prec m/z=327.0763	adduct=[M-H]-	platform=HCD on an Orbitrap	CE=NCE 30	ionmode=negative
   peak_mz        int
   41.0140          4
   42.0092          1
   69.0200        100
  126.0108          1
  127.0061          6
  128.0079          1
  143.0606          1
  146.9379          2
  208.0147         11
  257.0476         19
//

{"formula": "C15H13ClN6O", "smiles": "O=C(Nc1ccc(Cl)cn1)C(Cc1ccccc1)n1cnnn1"}
